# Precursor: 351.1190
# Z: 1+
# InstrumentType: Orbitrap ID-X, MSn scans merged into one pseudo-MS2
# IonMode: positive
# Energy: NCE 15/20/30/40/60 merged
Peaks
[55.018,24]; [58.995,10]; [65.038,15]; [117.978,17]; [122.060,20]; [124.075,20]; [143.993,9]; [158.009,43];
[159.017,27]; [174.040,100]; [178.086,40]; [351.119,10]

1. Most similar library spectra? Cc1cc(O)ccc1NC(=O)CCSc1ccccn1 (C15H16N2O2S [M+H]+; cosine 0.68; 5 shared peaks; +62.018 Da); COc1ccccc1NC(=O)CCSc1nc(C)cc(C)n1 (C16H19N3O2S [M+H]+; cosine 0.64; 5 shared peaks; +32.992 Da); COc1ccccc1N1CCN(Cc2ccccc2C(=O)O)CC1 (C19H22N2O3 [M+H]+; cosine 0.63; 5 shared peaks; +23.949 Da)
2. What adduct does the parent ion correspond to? [M+H]+
3. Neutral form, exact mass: 350.1123
4. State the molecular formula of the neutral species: C17H22N2O2S2
5. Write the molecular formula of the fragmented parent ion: C17H23N2O2S2+
6. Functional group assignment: amide, methoxy, thioether, benzene ring, thiazole
7. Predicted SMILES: COc1ccc(NC(=O)CCSc2nc(C(C)(C)C)cs2)cc1
